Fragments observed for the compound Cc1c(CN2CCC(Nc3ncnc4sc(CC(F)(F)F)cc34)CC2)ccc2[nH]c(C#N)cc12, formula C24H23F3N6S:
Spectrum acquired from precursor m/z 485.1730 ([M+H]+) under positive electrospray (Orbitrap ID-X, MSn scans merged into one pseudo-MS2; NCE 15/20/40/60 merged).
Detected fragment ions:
 mass/charge   norm. int.
-------------------------
    169.0762          100
    115.0543           25
     84.0808           21
    317.1044           20
    234.0311           15
    142.0652            9
    142.0526            8
     56.0495            7
     55.0542            7
    485.1724            6
     89.0386            6
    168.0684            5
     63.0229            4
    116.0495            4
    140.0496            4
     65.0386            4
    114.0339            4
    160.0758            3
    143.0605            3
    165.0357            2
